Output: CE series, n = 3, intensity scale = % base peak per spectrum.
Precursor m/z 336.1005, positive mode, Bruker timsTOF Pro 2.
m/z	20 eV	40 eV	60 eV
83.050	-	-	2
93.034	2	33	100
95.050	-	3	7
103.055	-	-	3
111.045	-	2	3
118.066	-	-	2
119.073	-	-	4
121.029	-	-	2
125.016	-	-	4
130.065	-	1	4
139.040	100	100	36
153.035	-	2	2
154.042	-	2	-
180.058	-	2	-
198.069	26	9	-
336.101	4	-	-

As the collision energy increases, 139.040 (C7H7O3+) gives way to 93.034 (C6H5O+) as the dominant ion.
Adduct: [M+H]+
Fragments: 198.069 C10H13ClNO+, 139.040 C7H7O3+, 93.034 C6H5O+
Formula: C17H18ClNO4
Smiles: CC(c1ccc(C(=O)O)o1)N1CCOC(c2ccc(Cl)cc2)C1
Name: 5-{1-[(2R)-2-(4-chlorophenyl)morpholin-4-yl]ethyl}furan-2-carboxylic acid
